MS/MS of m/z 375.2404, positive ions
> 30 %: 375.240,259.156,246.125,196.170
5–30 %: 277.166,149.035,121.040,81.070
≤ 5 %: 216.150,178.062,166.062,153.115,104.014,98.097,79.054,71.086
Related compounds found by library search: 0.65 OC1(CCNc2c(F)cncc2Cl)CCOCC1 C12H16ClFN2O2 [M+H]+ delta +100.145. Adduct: [M+H]+. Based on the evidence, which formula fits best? C20H30N4O3. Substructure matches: amide; pyridine; piperidine. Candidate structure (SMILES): N1(C(=O)C(C)C(C)C)CCCCC1CN(C)C(=O)c1cccc(C(N)=O)n1. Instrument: Bruker timsTOF Pro 2. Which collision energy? 20/40/60 eV combined. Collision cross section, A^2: 184.9.
